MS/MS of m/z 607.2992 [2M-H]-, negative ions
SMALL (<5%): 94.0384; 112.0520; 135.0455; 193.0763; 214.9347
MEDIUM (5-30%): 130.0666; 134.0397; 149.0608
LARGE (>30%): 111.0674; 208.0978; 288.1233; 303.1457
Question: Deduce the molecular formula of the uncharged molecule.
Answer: C15H20N4O3
Question: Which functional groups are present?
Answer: amide; methoxy; benzene ring
Question: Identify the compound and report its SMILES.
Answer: c1(C)nc(CNC(=O)CCc2ccc(OC)c(OC)c2)n[nH]1
Question: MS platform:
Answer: Bruker timsTOF Pro 2
Question: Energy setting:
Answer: 60 eV
Question: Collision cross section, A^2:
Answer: 236.8
